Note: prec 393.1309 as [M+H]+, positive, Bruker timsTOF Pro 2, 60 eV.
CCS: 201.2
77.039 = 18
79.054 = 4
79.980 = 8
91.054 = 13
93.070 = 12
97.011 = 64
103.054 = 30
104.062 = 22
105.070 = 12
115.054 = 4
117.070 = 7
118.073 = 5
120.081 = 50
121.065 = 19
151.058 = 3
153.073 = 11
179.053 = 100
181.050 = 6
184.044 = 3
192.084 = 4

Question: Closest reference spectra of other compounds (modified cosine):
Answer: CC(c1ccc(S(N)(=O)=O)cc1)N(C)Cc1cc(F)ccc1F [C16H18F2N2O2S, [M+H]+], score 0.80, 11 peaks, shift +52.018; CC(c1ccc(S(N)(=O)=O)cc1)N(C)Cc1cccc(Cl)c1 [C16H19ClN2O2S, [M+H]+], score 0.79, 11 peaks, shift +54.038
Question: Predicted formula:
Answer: C19H24N2O3S2
Question: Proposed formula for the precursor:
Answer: C19H25N2O3S2+
Question: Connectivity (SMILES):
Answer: CC(c1ccc(S(N)(=O)=O)cc1)N(C)C(=O)c1cc2c(s1)CCCCC2
